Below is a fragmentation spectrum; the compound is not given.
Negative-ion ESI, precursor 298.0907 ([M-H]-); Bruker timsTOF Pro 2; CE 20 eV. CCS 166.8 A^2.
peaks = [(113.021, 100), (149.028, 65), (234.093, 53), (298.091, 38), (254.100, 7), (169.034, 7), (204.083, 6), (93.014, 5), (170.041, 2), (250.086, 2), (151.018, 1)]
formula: C14H15F2NO4
smiles: O=C(O)CN(C(=O)c1cc(F)ccc1F)C1CCOCC1
name: 2-[1-(2,5-difluorophenyl)-N-(oxan-4-yl)formamido]acetic acid
